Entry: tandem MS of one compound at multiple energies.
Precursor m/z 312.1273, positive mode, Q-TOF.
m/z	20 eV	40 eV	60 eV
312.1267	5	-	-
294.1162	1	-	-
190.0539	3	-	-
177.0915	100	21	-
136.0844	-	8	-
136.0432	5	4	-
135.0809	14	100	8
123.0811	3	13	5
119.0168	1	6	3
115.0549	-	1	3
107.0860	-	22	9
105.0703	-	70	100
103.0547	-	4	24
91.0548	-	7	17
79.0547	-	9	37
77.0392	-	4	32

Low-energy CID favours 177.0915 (C11H13O2+), whereas high-energy CID favours 105.0703 (C8H9+).
Q: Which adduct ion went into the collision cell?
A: [M+H]+
Q: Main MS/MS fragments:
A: 177.0915 C11H13O2+; 135.0809 C9H11O+; 123.0811 C8H11O+; 107.0860 C8H11+; 105.0703 C8H9+; 103.0547 C8H7+; 91.0548 C7H7+; 79.0547 C6H7+
Q: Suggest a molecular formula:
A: C15H21NO4S
Q: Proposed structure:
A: Cc1ccc(OCCC(=O)NC2CCS(=O)(=O)C2)cc1C
Q: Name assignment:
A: 3-(3,4-dimethylphenoxy)-N-(1,1-dioxo-1lambda6-thiolan-3-yl)propanamide
